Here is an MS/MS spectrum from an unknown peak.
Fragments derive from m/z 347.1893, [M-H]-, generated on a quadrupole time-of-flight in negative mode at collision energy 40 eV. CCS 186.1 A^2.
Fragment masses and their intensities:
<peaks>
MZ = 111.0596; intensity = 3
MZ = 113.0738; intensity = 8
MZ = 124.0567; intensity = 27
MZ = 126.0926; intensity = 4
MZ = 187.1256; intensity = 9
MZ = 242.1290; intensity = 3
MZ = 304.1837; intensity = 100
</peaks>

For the [M-H]- case the neutral comes to 347.1893 + 1.0073 = 348.1966 Da.
Formula: C18H25FN4O2, +1.2 ppm, RDBE 8 (one of 34 candidates at 10 ppm).
Fragment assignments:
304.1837 C17H23FN3O-, loss of isocyanic acid (CHNO)
126.0926 C7H12NO-, loss of C11H12FN3O
124.0567 C7H7FN-, loss of C11H17N3O2
113.0738 C5H9N2O-, loss of C13H15FN2O
Fragment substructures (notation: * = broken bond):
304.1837 *N1CCCC1C(=O)NC1CCCN(c2cc(C)ccc2F)C1
124.0567 *N(*)c1cc(C)ccc1F
113.0738 *C1CCCN1C(N)=O
Answer: C18H25FN4O2, Cc1ccc(F)c(N2CCCC(NC(=O)C3CCCN3C(N)=O)C2)c1
Stereochemical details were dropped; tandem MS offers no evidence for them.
